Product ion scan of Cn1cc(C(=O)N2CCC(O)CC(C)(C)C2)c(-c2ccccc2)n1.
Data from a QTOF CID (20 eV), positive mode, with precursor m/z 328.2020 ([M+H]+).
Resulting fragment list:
121.0656: 9 = C8H9O+; 126.1282: 12 = C8H16N+; 185.0719: 100 = C11H9N2O+; 310.1908: 6 = C19H24N3O+; 326.1867: 2; 328.2031: 50 = C19H26N3O2+
Collision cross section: 180.4
